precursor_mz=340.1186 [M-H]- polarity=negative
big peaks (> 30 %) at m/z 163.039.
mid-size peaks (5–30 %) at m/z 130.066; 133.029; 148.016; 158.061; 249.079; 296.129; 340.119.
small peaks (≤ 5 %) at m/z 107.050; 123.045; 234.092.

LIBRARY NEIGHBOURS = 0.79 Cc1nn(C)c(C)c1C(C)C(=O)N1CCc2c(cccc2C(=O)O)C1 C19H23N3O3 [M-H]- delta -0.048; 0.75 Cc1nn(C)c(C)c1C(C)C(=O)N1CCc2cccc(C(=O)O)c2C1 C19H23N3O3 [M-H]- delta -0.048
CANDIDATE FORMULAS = C9H17F2N7O5 (-0.1 ppm), C11H20F5NO5 (-0.8 ppm), C19H19NO5 (-1.3 ppm), C13H25Cl2N3O3 (-4.2 ppm); 29 CHNOPSFCl formulas within 5 ppm
FORMULA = C19H19NO5
FRAGMENTS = 296.129 C18H18NO3-; 163.039 C9H7O3-; 158.061 C10H8NO-; 148.016 C8H4O3-; 133.029 C8H5O2-; 130.066 C9H8N-
RDBE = 11
SMILES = COc1ccc(OC)c(C(=O)N2CCc3c(cccc3C(=O)O)C2)c1
INSTRUMENT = Orbitrap ID-X
COLLISION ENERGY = NCE 30
